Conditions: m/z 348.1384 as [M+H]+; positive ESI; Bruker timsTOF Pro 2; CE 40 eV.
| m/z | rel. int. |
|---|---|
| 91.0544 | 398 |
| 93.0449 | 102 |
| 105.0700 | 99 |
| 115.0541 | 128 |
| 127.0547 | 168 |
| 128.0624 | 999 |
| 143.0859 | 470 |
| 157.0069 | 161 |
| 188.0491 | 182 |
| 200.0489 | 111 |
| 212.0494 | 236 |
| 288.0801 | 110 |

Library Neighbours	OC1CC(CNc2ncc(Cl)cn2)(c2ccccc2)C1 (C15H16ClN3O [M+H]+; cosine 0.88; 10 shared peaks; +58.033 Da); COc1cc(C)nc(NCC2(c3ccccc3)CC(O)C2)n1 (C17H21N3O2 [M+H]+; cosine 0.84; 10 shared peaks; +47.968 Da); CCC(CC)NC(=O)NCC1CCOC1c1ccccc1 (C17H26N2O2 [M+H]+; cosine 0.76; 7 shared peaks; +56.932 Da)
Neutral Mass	347.1304
Formula	C17H21N3O3S
Smiles	CNS(=O)(=O)c1ccc(NCC2(c3ccccc3)CC(O)C2)nc1
